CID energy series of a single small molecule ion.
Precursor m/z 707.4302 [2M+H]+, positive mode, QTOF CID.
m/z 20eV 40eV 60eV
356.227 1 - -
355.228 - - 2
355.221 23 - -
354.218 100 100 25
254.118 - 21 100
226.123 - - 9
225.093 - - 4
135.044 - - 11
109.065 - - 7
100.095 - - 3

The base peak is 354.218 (C21H28N3O2+) when the collision energy is low and 254.118 (C16H16NO2+) when it is high.
Fragments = 354.218 C21H28N3O2+; 254.118 C16H16NO2+; 135.044 C8H7O2+
Formula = C21H27N3O2
Smiles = CN1CCN(Cc2ccc(CNC(=O)c3occ4c3CCC4)cc2)CC1
Name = N-({4-[(4-methylpiperazin-1-yl)methyl]phenyl}methyl)-4H,5H,6H-cyclopenta[c]furan-1-carboxamide
